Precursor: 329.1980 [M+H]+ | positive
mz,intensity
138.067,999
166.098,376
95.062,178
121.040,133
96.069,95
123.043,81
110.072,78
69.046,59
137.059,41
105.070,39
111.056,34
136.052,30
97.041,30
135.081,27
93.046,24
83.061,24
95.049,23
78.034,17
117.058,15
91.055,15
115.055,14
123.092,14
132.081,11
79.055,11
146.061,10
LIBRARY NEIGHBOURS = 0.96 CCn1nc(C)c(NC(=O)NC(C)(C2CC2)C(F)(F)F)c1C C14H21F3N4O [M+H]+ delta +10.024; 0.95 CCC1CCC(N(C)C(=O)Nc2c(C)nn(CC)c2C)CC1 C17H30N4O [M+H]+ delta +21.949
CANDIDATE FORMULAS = C9H26FN8O2P (+2.1 ppm), C18H24N4O2 (+2.4 ppm), C17H28O6 (+6.5 ppm), C11H29N4O5P (+9.6 ppm), C16H23F3N4 (+9.9 ppm); 30 CHNOPSFCl formulas within 10 ppm
FORMULA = C18H24N4O2
PRECURSOR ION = C18H25N4O2+
SMILES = CCn1nc(C)c(NC(=O)N2CCc3c(cccc3OC)C2)c1C
INSTRUMENT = Bruker timsTOF Pro 2
COLLISION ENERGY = 60 eV
CCS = 187.5
